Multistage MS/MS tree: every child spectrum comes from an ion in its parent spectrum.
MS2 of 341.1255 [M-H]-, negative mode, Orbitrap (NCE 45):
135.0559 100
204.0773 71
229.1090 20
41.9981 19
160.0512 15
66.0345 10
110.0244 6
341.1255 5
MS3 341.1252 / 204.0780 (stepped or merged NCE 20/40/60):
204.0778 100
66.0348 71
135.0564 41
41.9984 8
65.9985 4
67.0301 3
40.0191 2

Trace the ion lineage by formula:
C17H17N4O4-, minus C7H7NO2 gives C10H10N3O2-
Question: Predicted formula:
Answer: C17H18N4O4
Question: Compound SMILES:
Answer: O=C(c1ccoc1)N1CCN(C(=O)c2cc(=O)[nH]c(C3CC3)n2)CC1
